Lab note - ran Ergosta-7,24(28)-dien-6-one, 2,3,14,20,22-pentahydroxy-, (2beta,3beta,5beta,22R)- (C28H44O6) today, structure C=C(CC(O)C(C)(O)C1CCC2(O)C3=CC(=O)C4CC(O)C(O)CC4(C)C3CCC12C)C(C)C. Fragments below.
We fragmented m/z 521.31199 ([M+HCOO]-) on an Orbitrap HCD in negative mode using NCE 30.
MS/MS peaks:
44.99776 100
319.19019 4
391.21167 8
457.29211 5
475.30487 7
